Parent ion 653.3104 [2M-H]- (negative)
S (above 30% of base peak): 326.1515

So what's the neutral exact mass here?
327.1583
Composition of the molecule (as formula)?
C18H21N3O3
What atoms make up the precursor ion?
C36H41N6O6-
Which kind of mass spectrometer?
Bruker timsTOF Pro 2
Collision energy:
20 eV
CCS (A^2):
250.7
